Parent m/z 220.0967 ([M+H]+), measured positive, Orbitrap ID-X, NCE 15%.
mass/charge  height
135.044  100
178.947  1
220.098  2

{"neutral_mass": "219.0895", "candidate_formulas": "C12H13NO3 (-0.5 ppm), C7H14ClN5O (+3.4 ppm), C6H14N5O2P (+4.2 ppm); 4 CHNOPSFCl formulas within 5 ppm", "formula": "C12H13NO3", "precursor_ion": "C12H14NO3+", "class": "Benzenoids > Benzene and substituted derivatives > Benzoic acids and derivatives", "name": "aniracetam", "smiles": "COc1ccc(C(=O)N2CCCC2=O)cc1"}
